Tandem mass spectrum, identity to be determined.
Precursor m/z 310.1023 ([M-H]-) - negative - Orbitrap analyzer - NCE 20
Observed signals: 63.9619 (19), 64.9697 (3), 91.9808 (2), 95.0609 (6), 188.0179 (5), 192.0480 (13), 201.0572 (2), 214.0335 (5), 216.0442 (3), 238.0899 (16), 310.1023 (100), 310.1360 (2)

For [M-H]- the neutral molecule weighs 310.1023 + 1.0073 = 311.1096.
Tolerance 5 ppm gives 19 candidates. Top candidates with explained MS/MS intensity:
C9H19ClFN7S +0.2 ppm, 64%
C11H16F3N3O4 +0.9 ppm, 64%
C14H18FN3O2S -2.6 ppm, 95%
C15H22NO2PS -4.2 ppm, 84%
A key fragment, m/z 95.0609, matches C5H7N2- derived from C14H18FN3O2S and has no counterpart in C15H22NO2PS.
Formula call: C14H18FN3O2S | -2.6 ppm | RDBE 7
Product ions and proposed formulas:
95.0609 C5H7N2-, loss of C9H10FNO2S
63.9619 O2S-, loss of C14H17FN3
Annotated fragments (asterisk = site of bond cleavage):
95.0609 *n1nc(C)cc1C
Identified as Cc1cc(C)n(CCNS(=O)(=O)Cc2cccc(F)c2)n1 (molecular formula C14H18FN3O2S).
